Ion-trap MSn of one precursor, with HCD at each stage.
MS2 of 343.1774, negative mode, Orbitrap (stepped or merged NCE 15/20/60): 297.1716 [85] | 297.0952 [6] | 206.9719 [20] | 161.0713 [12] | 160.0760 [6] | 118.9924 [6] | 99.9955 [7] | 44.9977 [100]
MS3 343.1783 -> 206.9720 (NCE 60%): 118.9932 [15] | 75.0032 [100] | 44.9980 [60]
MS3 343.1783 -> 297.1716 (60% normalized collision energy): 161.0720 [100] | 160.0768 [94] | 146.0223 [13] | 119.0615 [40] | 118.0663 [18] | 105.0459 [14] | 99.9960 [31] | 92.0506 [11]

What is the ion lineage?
C18H23N4O3- -(CH2O2)-> C17H21N4O-
adduct	[M+HCOO]-
formula	C17H22N4O
smiles	CC(=O)Nc1cccc(C(C)NCc2cnc3n2CCC3)c1
